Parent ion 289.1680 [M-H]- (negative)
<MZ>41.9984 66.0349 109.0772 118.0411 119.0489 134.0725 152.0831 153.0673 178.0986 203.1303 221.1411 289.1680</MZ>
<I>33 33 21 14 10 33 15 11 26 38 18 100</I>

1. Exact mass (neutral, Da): 290.1743
2. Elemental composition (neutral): C15H22N4O2
3. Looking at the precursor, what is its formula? C15H21N4O2-
4. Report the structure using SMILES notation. CC(C)c1cc(C(=O)N2CCN(C(=O)C3CC3)CC2)n[nH]1
5. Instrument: Orbitrap ID-X, MSn scans merged into one pseudo-MS2
6. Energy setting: stepped or merged NCE 20/30/40/60
